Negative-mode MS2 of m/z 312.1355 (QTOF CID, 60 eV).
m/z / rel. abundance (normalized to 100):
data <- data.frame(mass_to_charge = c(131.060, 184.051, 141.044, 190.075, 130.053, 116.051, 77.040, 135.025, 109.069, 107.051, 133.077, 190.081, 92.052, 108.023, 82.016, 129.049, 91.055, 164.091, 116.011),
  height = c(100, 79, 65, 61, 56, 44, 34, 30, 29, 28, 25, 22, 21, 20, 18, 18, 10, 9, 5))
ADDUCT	[M-H]-
FORMULA	C17H19N3O3
FRAGMENTS	130.053 C5H8NO3-, 109.069 C7H9O-, 77.040 C6H5-
RDBE	10
SMILES	O=C(O)C1CCCC(C(=O)Nc2cnn(-c3ccccc3)c2)C1
NAME	3-[(1-phenyl-1H-pyrazol-4-yl)carbamoyl]cyclohexane-1-carboxylic acid
